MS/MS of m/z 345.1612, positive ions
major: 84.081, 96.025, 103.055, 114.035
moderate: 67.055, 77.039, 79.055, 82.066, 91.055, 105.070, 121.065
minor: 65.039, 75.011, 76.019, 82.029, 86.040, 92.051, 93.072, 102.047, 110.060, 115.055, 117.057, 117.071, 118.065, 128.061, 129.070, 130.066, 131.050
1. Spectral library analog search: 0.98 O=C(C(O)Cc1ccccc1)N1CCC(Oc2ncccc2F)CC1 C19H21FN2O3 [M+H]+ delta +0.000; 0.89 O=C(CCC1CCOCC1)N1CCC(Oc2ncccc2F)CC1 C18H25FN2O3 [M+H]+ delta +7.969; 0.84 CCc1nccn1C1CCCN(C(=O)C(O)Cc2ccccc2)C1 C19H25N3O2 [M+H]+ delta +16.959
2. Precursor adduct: [M+H-2H2O]+
3. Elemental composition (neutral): C22H24N2O4
4. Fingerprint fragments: 91.055 = benzyl/tropylium; 77.039 = phenyl
5. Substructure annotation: carboxylic acid; amide; benzene ring
6. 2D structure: O=C(O)c1ccc(CCC(=O)N2CCCN(C(=O)c3ccccc3)CC2)cc1
7. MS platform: Bruker timsTOF Pro 2
8. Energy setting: 60 eV
9. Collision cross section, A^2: 181.8
